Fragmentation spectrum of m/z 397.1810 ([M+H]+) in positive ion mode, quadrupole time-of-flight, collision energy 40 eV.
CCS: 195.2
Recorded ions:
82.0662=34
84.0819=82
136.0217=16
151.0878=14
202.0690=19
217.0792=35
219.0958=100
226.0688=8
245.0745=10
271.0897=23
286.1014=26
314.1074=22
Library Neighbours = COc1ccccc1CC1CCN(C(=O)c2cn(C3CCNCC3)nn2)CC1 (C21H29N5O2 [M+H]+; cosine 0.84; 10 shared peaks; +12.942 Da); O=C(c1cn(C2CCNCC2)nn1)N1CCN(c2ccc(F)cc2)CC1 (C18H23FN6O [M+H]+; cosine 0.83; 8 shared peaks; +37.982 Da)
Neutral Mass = 396.1732
Formula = C20H24N6OS
Precursor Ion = C20H25N6OS+
Groups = amide, secondary amine, benzene ring, piperidine, thiazole
Name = 2-{1-[1-(piperidin-4-yl)-1H-1,2,3-triazole-4-carbonyl]piperidin-4-yl}-1,3-benzothiazole
Smiles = C(=O)(c1cn(C2CCNCC2)nn1)N1CCC(c2nc3ccccc3s2)CC1
